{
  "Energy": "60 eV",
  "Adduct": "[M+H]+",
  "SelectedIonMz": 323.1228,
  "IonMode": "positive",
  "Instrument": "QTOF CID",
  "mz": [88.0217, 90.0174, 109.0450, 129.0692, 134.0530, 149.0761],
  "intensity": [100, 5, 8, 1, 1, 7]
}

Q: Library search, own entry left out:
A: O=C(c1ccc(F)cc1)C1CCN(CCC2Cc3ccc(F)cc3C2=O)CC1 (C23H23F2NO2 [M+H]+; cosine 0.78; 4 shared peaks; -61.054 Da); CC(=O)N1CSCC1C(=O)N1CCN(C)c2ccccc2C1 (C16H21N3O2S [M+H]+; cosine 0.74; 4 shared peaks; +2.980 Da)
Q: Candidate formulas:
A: C16H19FN2O2S (+1.2 ppm), C15H18N2O6 (-3.0 ppm), C10H22Cl2F2N4O (+5.1 ppm), C8H15F5N6O2 (-6.6 ppm); 57 CHNOPSFCl formulas within 10 ppm
Q: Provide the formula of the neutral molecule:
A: C16H19FN2O2S
Q: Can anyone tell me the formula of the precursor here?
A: C16H20FN2O2S+
Q: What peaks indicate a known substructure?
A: 109.0450 = fluorobenzyl
Q: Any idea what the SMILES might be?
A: c1cc2c(cc1F)CCN(C(=O)C1CSCN1C(C)=O)C2C
